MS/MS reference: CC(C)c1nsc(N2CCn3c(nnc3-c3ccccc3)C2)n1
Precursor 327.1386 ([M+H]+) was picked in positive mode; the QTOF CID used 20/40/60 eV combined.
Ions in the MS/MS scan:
high [30-100%] at m/z 104.0497 327.1394 [C16H19N6S+].
mid [5-30%] at m/z 77.0385 [C6H5+] 101.0169 158.0718 [C9H8N3+] 170.0752 [C7H12N3S+] 172.0845 199.0982 [C11H11N4+] 226.1093.
low [0-5%] at m/z 91.0542 135.0810 190.0439.
